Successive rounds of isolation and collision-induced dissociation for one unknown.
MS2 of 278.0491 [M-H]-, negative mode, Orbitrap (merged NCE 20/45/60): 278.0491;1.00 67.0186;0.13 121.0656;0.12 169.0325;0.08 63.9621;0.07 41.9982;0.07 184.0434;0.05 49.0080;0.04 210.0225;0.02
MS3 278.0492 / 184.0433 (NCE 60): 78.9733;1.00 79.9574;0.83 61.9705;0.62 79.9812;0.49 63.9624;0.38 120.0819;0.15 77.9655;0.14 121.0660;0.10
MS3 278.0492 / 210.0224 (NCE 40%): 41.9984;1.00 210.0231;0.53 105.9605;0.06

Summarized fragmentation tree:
C13H12NO4S-, minus C5H2O2 gives C8H10NO2S-
C13H12NO4S-, minus C4H4O gives C9H8NO3S-
What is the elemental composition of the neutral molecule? C13H13NO4S. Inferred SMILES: Cc1ccc(S(=O)(=O)NC(=O)c2ccco2)cc1C.
